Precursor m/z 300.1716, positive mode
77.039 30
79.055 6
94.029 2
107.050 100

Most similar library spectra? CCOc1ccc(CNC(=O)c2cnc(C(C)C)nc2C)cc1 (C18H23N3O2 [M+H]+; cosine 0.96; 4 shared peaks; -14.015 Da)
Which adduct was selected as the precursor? [M+H]+
Neutral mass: 299.1634
Formula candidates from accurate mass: C15H26NO3P (-2.4 ppm), C17H21N3O2 (+3.2 ppm), C10H26FN5S2 (+9.9 ppm); 22 CHNOPSFCl formulas within 10 ppm
Which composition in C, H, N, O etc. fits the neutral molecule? C17H21N3O2
Which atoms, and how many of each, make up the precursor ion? C17H22N3O2+
Fragment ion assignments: 107.050 C7H7O+, 79.055 C6H7+, 77.039 C6H5+
Peaks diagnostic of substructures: 107.050 = hydroxybenzyl; 77.039 = phenyl
Write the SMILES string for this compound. CCOc1ccc(CNC(=O)c2cnc(CC)nc2C)cc1
MS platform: Bruker timsTOF Pro 2
CE: 60 eV
Collision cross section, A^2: 181.5
